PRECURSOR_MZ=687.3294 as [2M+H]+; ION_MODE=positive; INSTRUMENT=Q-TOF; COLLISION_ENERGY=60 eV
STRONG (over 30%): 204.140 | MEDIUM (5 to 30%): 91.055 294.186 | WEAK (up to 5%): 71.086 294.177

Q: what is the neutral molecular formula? C20H25NO2S. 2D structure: CC(C)(CC)C(=O)Nc1cccc(CS(=O)Cc2ccccc2)c1.
